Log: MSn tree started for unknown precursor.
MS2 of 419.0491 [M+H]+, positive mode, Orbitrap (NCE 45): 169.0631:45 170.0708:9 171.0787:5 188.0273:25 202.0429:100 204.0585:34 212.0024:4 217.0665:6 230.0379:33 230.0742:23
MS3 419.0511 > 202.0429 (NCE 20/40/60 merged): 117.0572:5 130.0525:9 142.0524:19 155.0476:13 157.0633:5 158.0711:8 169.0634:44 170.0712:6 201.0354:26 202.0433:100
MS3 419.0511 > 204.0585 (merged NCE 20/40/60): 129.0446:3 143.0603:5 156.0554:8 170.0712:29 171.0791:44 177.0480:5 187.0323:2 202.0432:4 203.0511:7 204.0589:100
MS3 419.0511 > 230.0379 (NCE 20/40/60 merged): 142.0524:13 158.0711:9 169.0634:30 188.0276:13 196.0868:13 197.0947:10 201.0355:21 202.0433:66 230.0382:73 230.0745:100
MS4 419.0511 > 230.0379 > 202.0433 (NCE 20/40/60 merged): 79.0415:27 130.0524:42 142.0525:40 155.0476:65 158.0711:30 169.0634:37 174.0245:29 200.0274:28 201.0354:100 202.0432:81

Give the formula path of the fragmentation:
C19H17Cl2N4OS+ -(C9H9Cl2NO)-> C10H8N3S+
C19H17Cl2N4OS+ -(C9H7Cl2NO)-> C10H10N3S+
C19H17Cl2N4OS+ -(C8H9Cl2N)-> C11H8N3OS+ -(CO)-> C10H8N3S+
Question: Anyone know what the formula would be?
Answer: C19H16Cl2N4OS
Question: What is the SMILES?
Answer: N#Cc1cc2c(nc1SCC(=O)Nc1cc(Cl)ccc1Cl)C1CCN2CC1
